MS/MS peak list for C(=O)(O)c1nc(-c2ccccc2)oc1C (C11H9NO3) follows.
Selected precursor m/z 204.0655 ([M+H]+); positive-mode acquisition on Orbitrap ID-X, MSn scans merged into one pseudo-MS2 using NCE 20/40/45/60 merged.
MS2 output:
mz,intensity,formula
116.049,999,C8H6N+
204.066,950,C11H10NO3+
89.038,939,
63.023,447,
144.044,253,C9H6NO+
95.049,84,
43.018,76,
51.023,45,
104.049,37,
77.038,33,C6H5+
62.015,32,
158.060,28,C10H8NO+
176.071,23,C10H10NO2+
